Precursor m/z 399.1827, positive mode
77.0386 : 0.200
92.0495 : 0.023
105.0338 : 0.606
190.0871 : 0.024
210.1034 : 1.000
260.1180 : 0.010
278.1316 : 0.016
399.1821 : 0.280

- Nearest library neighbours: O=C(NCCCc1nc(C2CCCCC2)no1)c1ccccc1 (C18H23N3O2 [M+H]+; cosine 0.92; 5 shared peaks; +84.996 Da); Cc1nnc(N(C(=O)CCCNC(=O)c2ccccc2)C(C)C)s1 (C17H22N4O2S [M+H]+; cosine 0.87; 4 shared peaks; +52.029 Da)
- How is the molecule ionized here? [M+H]+
- Give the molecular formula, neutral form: C24H22N4O2
- Annotated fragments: 210.1034 C13H12N3+, 105.0338 C7H5O+, 77.0386 C6H5+
- If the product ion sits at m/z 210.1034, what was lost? C11H11NO2
- Indicative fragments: 105.0338 = benzoyl, 77.0386 = phenyl
- Functional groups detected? amide, benzene ring, imidazole
- Molecular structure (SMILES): O=C(CCCNC(=O)c1ccccc1)Nc1ccccc1-c1nc2ccccc2[nH]1
- Instrument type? Bruker timsTOF Pro 2
- Collision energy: 20/40/60 eV combined
- CCS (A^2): 194.5
